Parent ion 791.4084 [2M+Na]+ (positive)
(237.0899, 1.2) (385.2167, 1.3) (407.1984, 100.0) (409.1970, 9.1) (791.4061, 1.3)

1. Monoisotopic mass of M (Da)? 384.2083
2. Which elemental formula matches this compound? C19H32N2O4S
3. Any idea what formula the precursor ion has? C38H64N4NaO8S2+
4. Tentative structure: Cc1c(C)c(C)c(S(=O)(=O)NC(CC(C)C)C(=O)NCCO)c(C)c1C
5. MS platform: Bruker timsTOF Pro 2
6. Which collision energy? 20/40/60 eV combined
7. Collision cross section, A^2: 281.8
